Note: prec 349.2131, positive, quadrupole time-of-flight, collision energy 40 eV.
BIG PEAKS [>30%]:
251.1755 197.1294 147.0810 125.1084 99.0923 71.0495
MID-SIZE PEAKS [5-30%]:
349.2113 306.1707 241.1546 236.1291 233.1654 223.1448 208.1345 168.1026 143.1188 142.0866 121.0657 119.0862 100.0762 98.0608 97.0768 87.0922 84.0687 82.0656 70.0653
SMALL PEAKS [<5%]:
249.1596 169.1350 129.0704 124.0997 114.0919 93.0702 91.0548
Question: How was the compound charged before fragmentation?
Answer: [M+H]+
Question: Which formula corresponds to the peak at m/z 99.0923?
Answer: C5H11N2+
Question: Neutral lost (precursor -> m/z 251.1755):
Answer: C5H6O2
Question: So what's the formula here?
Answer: C19H28N2O4
Question: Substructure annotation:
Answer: amide, alcohol, tertiary amine, benzene ring, piperazine
Question: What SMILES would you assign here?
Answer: Cc1ccc(OCC(O)CN2CCN(C(=O)C3CCCO3)CC2)cc1
